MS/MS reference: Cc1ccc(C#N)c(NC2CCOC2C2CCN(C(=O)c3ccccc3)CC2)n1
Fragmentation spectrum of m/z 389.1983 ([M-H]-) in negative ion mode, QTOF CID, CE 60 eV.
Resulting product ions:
strong (>30%): 132.056 [C7H6N3-]
medium (5-30%): 173.058 117.047 [C7H5N2-] 116.025 [C6H2N3-] 90.036 [C6H4N-]
weak (<5%): 210.102 146.071 131.062 [C8H7N2-] 105.045 [C6H5N2-] 91.030
Collision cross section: 200.9
